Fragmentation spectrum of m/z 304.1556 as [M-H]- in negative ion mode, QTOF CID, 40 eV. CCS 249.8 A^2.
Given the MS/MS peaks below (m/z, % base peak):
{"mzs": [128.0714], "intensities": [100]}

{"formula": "C17H23NO4", "precursor_ion": "C17H22NO4-", "fragments": "128.0714 C6H10NO2-", "smiles": "CC(C)Oc1ccccc1CC(=O)N1CCCCC1C(=O)O", "name": "1-{2-[2-(propan-2-yloxy)phenyl]acetyl}piperidine-2-carboxylic acid"}
